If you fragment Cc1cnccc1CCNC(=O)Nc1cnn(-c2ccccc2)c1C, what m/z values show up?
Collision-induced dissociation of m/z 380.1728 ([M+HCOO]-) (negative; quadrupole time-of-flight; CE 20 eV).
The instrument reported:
334.166 (68), 234.183 (13), 233.180 (22), 215.092 (100)
CCS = 201.8
